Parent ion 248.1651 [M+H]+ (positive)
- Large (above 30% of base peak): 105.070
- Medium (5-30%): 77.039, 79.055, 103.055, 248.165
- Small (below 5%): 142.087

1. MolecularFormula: C15H21NO2
2. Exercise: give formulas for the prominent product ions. 105.070 C8H9+; 103.055 C8H7+; 79.055 C6H7+; 77.039 C6H5+
3. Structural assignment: Cc1ccccc1CN1C(C)CCCC1C(=O)O
4. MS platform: Bruker timsTOF Pro 2
5. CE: stepped 20/40/60 eV
6. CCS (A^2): 154.3
